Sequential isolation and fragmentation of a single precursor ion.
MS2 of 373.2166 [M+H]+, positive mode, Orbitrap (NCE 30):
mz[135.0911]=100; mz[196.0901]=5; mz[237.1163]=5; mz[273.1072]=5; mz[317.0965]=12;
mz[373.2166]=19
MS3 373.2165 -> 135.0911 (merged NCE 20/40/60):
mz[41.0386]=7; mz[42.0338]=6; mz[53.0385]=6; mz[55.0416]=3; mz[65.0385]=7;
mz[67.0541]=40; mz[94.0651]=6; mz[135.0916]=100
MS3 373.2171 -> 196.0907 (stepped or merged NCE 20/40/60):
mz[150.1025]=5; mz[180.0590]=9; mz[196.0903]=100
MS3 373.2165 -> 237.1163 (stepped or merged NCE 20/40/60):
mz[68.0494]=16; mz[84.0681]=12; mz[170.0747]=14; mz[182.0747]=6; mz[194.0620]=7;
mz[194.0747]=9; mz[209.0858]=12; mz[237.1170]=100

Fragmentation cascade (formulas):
C19H29N6S+ -(C11H18N4S)-> C8H11N2+
C19H29N6S+ -(C10H15N3)-> C9H14N3S+
C19H29N6S+ -(C8H12N2)-> C11H17N4S+
1. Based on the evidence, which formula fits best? C19H28N6S
2. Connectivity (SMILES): CSc1nc(C)c(C)c(N2CCN(Cc3c4c(nn3C)CCC4)CC2)n1
